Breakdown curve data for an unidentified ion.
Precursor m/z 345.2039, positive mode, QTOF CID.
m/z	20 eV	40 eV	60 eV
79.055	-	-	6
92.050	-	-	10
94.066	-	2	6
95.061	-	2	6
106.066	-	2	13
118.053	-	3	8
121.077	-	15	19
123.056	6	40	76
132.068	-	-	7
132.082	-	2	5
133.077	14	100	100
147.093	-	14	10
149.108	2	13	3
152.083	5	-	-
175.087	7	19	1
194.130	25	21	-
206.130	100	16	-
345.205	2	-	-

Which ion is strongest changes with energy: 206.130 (C11H16N3O+) at the low end, 133.077 (C8H9N2+) at the high end.
Adduct: [M+H]+
Formula: C17H24N6O2
Smiles: Cc1cc(C(=O)NCC2CCC(=O)N(C)C2c2cnn(C)c2)nn1C
